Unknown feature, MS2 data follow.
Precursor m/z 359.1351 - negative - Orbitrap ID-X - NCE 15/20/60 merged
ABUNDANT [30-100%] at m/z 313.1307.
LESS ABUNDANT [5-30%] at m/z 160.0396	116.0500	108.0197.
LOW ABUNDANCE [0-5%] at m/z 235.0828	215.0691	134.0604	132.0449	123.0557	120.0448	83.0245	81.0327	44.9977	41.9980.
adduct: [M+HCOO]-
formula: C16H18N4O3
smiles: O=C(CNC(=O)c1ccccc1)Nc1cnn(C2CCOC2)c1
